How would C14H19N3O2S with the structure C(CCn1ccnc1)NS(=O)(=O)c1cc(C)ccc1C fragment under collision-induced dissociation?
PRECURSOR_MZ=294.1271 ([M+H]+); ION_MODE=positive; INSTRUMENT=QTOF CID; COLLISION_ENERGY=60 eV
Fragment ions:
68.037   10.4 (C3H4N2+) / 69.045   6.8 (C3H5N2+) / 77.039   61.9 (C6H5+) / 79.054   58.1 / 95.061   3.8 (C5H7N2+) / 96.068   2.5 (C5H8N2+) / 103.055   43.5 (C8H7+) / 105.070   100.0 (C8H9+) / 124.087   2.2 (C6H10N3+)
Ion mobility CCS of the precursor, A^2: 167.9
